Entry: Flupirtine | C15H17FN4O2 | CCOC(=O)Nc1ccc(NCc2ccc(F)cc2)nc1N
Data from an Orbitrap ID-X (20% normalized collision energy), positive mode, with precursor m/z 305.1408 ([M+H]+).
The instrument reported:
over 30%:
109.045 [C7H6F+]	196.095 [C8H12N4O2+]
5 to 30%:
150.053 [C6H6N4O+]	305.140 [C15H18FN4O2+]
up to 5%:
259.098 [C13H12FN4O+]
